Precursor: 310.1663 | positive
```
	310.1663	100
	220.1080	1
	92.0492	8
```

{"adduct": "[M+H]+", "neutral_mass": "309.1590", "formula": "C17H19N5O", "precursor_ion": "C17H20N5O+", "fragments": "92.0492 C6H6N+", "smiles": "CC(C)(C)c1cc(C(=O)NCc2cccnc2)nc2ccnn12", "name": "7-TERT-BUTYL-N-[(PYRIDIN-3-YL)METHYL]PYRAZOLO[1,5-A]PYRIMIDINE-5-CARBOXAMIDE", "instrument": "Orbitrap ID-X", "collision_energy": "20% (normalized)"}
